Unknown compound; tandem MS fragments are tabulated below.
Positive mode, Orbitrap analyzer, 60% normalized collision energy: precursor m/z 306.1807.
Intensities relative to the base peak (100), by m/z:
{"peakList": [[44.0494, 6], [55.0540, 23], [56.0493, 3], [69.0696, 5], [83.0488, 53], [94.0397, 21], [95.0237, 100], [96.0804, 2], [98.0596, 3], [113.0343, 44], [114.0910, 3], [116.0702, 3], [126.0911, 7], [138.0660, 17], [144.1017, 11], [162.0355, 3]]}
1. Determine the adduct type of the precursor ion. [M+H]+
2. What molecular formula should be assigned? C16H23N3O3
3. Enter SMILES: c1cnn(C2CCCC2)c1C(=O)N1CCOCC12CCOC2
